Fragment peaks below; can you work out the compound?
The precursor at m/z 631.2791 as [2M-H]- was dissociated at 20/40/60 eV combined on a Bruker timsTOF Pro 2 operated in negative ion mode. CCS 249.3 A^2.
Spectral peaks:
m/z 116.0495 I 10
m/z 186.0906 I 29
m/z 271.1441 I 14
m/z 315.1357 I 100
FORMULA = C17H20N2O4
SMILES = O=C1CCCN1Cc1ccccc1CNC(=O)C1(C(=O)O)CC1
